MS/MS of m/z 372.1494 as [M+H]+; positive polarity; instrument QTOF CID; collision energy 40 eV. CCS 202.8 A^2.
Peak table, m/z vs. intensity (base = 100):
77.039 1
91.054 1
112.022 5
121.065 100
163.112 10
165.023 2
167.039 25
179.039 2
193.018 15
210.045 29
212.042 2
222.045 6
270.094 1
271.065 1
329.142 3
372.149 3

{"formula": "C18H21N5O2S", "name": "4-methyl-N-[(2-methyl-4-propoxyphenyl)methyl]-2-(4H-1,2,4-triazol-3-yl)-1,3-thiazole-5-carboxamide", "smiles": "CCCOc1ccc(CNC(=O)c2sc(-c3nnc[nH]3)nc2C)c(C)c1"}
